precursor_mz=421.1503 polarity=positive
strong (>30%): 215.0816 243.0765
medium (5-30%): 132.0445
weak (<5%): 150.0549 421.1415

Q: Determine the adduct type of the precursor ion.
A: [M+H]+
Q: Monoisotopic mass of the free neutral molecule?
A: 420.1434
Q: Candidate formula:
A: C22H20N4O5
Q: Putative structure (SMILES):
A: COc1ccc(OC)c(-c2noc(Cn3c(=O)n(C4CC4)c(=O)c4ccccc43)n2)c1
Q: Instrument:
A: Orbitrap ID-X
Q: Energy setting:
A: NCE 15%
